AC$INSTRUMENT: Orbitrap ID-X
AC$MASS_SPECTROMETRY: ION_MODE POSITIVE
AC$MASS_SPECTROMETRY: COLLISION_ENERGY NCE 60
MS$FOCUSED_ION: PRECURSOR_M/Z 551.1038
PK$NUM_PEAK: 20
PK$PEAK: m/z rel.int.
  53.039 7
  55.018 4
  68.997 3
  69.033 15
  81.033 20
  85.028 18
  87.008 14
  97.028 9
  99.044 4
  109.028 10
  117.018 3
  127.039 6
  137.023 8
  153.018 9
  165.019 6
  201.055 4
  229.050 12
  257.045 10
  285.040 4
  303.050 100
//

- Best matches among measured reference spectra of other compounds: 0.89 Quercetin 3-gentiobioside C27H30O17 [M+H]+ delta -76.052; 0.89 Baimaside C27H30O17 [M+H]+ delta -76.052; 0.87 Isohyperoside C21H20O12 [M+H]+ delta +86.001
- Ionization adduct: [M+H]+
- Formulas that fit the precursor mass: C20H33Cl2O9PS (+1.0 ppm), C24H22O15 (+1.2 ppm), C25H21ClF6O5 (-3.0 ppm); 388 CHNOPSFCl formulas within 5 ppm
- Determine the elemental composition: C24H22O15
- Neutral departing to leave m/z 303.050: C9H12O8
- Characteristic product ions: 153.018 = flavonoid A-ring RDA ion (1,3A+)
- Class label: Flavonoids / Flavonoid glycosides
- What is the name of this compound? Quercetin 3-O-malonylglucoside
- Structure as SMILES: O=C(O)CC(=O)OCC1OC(Oc2c(-c3ccc(O)c(O)c3)oc3cc(O)cc(O)c3c2=O)C(O)C(O)C1O
- Known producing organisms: Morus alba
